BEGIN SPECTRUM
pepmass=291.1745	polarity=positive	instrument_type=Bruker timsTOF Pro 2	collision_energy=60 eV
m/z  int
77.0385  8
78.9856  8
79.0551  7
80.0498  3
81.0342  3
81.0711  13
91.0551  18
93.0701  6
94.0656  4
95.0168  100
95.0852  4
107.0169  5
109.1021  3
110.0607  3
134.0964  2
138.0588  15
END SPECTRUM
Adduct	[M+H]+
Formula	C13H26N2O3S
Smiles	CN(CCS(C)(=O)=O)C(=O)C1CCCCCCC1N
